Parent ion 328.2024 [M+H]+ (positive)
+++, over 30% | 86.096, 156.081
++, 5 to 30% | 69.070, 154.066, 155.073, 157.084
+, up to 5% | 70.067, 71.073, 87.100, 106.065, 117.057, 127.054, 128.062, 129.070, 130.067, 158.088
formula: C19H25N3O2
smiles: CC(=O)NC(C(=O)NCCc1cccc2cccnc12)C(C)(C)C
name: (2S)-2-acetamido-3,3-dimethyl-N-[2-(quinolin-8-yl)ethyl]butanamide
instrument: Bruker timsTOF Pro 2
collision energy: 60 eV
ccs: 180.8
